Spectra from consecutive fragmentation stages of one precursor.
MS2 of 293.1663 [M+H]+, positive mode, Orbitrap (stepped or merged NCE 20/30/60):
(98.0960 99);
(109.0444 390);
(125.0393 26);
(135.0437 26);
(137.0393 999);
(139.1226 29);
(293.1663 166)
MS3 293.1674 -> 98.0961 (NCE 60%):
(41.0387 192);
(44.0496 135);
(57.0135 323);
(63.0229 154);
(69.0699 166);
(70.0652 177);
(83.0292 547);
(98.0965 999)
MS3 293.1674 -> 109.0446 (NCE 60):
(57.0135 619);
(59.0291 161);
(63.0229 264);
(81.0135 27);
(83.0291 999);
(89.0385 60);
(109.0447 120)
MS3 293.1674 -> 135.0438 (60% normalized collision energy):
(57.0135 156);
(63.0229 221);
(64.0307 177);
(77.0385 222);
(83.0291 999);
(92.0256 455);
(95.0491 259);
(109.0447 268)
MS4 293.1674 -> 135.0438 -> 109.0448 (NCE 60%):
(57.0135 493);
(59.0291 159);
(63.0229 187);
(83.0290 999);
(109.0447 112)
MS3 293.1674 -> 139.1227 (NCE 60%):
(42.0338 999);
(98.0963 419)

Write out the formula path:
C16H22FN2O2+ -(C10H10FNO2)-> C6H12N+
C16H22FN2O2+ -(C9H16N2O2)-> C7H6F+
C16H22FN2O2+ -(C8H7FO2)-> C8H15N2+
1. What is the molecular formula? C16H21FN2O2
2. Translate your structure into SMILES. CC(=O)NCC1CCN(C(=O)c2ccc(F)cc2C)CC1
